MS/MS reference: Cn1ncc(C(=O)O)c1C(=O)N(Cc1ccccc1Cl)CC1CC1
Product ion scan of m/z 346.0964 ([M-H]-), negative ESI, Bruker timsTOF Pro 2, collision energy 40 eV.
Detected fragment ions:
125.0161(100) [C7H6Cl-],
81.0465(29) [C4H5N2-],
247.0507(11),
165.0426(7),
143.0490(5),
190.0964(4),
160.0516(4) [C8H6N3O-],
159.0610(3),
165.0470(3) [C10H10Cl-]
